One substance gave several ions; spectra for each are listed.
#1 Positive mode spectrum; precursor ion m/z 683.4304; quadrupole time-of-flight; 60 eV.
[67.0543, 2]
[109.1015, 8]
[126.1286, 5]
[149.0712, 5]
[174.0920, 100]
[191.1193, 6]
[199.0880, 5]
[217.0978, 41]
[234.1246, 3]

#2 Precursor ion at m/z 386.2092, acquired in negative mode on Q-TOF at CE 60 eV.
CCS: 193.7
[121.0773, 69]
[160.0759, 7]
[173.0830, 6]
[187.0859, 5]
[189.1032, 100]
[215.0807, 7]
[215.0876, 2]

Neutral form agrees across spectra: 341.2116 from 683.4304 as [2M+H]+, 341.2110 from 386.2092 as [M+HCOO]-.
Q: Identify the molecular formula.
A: C20H27N3O2
Q: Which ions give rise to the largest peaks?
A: from the [M+HCOO]- precursor, 215.0807 C12H11N2O2-, 189.1032 C11H13N2O-, 187.0859 C11H11N2O-, 160.0759 C10H10NO-, 121.0773 C7H9N2-
Q: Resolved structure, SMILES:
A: O=C(NCCC1=CCCCC1)NCc1cccc(NC(=O)C2CC2)c1
